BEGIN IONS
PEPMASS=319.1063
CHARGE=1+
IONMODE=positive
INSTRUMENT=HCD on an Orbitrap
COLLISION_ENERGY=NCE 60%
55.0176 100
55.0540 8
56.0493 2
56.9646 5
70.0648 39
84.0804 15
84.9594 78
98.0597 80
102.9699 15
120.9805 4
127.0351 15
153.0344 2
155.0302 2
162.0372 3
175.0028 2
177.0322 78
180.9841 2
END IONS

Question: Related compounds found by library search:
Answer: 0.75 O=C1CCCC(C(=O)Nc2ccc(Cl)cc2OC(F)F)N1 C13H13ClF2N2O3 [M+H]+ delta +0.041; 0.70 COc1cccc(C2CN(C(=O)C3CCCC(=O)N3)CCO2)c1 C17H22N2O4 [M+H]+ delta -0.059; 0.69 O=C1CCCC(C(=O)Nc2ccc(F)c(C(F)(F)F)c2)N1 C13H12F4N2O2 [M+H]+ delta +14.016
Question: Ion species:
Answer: [M+H]+
Question: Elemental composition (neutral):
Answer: C14H14F4N2O2
Question: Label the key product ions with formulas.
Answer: 177.0322 C8H5F4+; 98.0597 C5H8NO+; 55.0176 C3H3O+
Question: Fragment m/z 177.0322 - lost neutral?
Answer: C6H10N2O2
Question: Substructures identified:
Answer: amide; lactam; benzene ring; trifluoromethyl; aryl fluoride
Question: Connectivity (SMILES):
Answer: O=C1CCCC(C(=O)NCc2ccc(F)cc2C(F)(F)F)N1
